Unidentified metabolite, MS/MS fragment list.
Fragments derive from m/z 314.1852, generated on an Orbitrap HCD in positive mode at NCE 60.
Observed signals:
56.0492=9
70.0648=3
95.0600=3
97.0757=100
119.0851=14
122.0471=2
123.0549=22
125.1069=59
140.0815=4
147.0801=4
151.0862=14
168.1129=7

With [M+H]+ as the ion type, we get M = 314.1852 - 1.0073 = 313.1779.
13 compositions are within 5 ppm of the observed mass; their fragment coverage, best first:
C11H20FN9O +1.4 ppm, 100%
C18H23N3O2 -3.5 ppm, 100%
C13H24ClN7 -0.8 ppm, 84%
C8H21F2N9O2 -2.2 ppm, 79%
Parsimony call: C18H23N3O2 (-3.5 ppm, RDBE 9) beats C11H20FN9O, which covers the fragments equally but needs more heteroatom kinds.
Interpreting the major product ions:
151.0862 C8H11N2O+, loss of C10H13NO
125.1069 C7H13N2+, loss of C11H11NO2
123.0549 C6H7N2O+, loss of C12H17NO
119.0851 C9H11+, loss of C9H13N3O2
97.0757 C5H9N2+, loss of C13H15NO2
Bond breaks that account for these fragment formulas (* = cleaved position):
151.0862 *C(=O)c1c(C)nn(CC)c1C
125.1069 *c1c(C)nn(CC)c1C
123.0549 *C(=O)c1c(C)nn(*)c1C
97.0757 *c1c(C)nn(*)c1C
Annotation: Cc1c(C)ccc2c1OCC2NC(=O)c1c(C)nn(CC)c1C, C18H23N3O2
